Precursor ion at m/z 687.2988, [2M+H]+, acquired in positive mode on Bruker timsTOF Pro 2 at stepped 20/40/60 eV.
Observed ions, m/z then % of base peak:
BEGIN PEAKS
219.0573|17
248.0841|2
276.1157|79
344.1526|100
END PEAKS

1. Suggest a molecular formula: C17H18FN5O2
